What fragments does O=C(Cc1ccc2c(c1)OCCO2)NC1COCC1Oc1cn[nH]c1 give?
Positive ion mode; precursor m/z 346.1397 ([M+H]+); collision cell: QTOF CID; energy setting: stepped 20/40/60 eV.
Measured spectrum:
77.0391,6.2  85.0401,5.0  86.0605,2.6  91.0546,2.6  93.0704,2.3  105.0339,3.7  121.0653,5.6  123.0463,13.3  131.0497,2.4  135.0557,3.3  143.0817,3.6  149.0600,100.0  153.0660,2.5  170.0930,71.6  246.1125,3.7  346.1403,35.9
Collision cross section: 175.6
